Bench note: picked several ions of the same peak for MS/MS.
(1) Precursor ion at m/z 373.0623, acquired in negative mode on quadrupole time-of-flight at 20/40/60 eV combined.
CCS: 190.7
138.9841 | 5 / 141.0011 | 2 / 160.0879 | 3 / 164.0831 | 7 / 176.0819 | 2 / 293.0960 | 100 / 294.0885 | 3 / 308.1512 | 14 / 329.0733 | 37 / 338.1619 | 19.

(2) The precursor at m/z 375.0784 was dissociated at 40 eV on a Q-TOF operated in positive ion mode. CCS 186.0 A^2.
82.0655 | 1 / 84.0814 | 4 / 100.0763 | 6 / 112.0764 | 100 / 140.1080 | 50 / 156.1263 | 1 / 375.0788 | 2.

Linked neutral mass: 374.0696 from 373.0623 as [M-H]-; 374.0711 from 375.0784 as [M+H]+
1. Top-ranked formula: C15H19ClN2O5S
2. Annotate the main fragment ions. from the [M-H]- precursor, 329.0733 C14H18ClN2O3S-; 293.0960 C14H17N2O3S-; 138.9841 C6H3O2S-
3. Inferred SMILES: O=C(O)c1ccc(S(=O)(=O)NCC2(N3CCOCC3)CC2)cc1Cl
